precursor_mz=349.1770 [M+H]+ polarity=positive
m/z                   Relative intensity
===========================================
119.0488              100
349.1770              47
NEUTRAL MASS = 348.1699
CANDIDATE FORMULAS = C19H20N6O (-0.4 ppm), C9H26FN6O5P (+3.1 ppm), C18H33ClS2 (-4.3 ppm); 26 CHNOPSFCl formulas within 5 ppm
FORMULA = C19H20N6O
FRAGMENTS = 119.0488 C8H7O+
RDBE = 13
SMILES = Cc1ccccc1C(=O)N1CCN(c2cc(-n3cccn3)ncn2)CC1
INSTRUMENT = Orbitrap ID-X
COLLISION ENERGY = 20% (normalized)
